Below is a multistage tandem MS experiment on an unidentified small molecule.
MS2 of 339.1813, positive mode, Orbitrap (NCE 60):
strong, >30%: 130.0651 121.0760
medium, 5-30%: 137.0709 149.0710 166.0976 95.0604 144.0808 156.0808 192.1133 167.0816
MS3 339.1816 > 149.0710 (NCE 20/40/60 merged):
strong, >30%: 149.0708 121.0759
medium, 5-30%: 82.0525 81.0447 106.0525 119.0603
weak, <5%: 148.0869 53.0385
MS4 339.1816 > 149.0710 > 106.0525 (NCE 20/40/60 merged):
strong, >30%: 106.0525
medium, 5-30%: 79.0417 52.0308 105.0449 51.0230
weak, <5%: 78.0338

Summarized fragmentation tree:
C19H23N4O2+ -(C11H14N2O)-> C8H9N2O+ -(C2H3O)-> C6H6N2+
Which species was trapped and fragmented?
[M+H]+
Determine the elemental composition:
C19H22N4O2
Structure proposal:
O=C(NC(CO)Cc1c[nH]c2ccccc12)C1CCc2nccn2C1
